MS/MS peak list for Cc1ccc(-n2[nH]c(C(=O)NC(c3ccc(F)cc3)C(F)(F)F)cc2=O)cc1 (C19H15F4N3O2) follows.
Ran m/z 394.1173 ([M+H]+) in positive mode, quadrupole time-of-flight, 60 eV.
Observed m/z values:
201.0664, 100 / 127.0358, 66 / 146.0606, 56 / 79.0546, 51 / 77.0388, 32 / 130.0654, 29 / 106.0655, 27 / 118.0655, 27 / 91.0546, 26 / 103.0546, 21 / 158.0479, 21 / 128.0466, 16
CCS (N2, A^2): 197.1
